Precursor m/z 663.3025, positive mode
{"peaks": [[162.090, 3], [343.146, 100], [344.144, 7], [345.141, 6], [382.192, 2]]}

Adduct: [2M+Na]+
Formula: C17H24N2O2S
Precursor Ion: C34H48N4NaO4S2+
Fragments: 162.090 C8H13NNaO+
Smiles: C1(C(NC(=O)CSCc2noc3c2CCCC3)C2CC2)CC1
Instrument: Bruker timsTOF Pro 2
Collision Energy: stepped 20/40/60 eV
Ccs: 251.8
